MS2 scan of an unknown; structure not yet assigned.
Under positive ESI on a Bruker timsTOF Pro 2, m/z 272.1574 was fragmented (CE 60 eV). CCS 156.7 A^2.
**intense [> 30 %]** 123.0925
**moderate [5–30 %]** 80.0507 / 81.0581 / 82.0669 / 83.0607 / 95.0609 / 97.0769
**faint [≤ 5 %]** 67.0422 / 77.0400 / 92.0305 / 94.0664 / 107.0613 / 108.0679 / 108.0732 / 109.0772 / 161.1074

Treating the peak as [M+H]+ leaves a neutral of 272.1574 - 1.0073 = 271.1501 Da.
Accurate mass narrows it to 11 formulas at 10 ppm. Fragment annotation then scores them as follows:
C8H17N9O2 -1.5 ppm, 96%
C13H19F2N3O +1.9 ppm, 100%
C16H18FN3 +6.1 ppm, 97%
C13H22FN3S -6.4 ppm, 99%
C6H16F3N9 +7.6 ppm, 82%
No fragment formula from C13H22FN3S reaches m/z 92.0305, yet C13H19F2N3O explains it as C3H4F2N+.
C13H19F2N3O explains the most fragment signal, so it is taken as the formula (+1.9 ppm, 5 rings plus double bonds).
Fragment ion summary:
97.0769 C5H9N2+, loss of C8H11F2NO
95.0609 C5H7N2+, loss of C8H13F2NO
83.0607 C4H7N2+, loss of C9H13F2NO
82.0669 C5H8N+, loss of C8H12F2N2O
81.0581 C5H7N+, loss of C8H13F2N2O
Substructure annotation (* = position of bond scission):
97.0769 *n1nc(C)cc1C
95.0609 *n1nc(C)cc1C
Confirmed: Cc1cc(C)n(C(C)C(=O)N(CC(F)F)C2CC2)n1 (C13H19F2N3O).
